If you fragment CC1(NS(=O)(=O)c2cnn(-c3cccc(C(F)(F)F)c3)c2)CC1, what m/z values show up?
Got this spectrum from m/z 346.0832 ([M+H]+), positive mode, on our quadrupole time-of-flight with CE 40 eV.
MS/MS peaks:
172.037 / 116,
173.049 / 125,
185.045 / 89,
191.042 / 120 C10H5F2N2+,
193.057 / 82 C10H7F2N2+,
211.048 / 133 C10H6F3N2+,
212.056 / 999,
277.025 / 156 C10H8F3N2O2S+
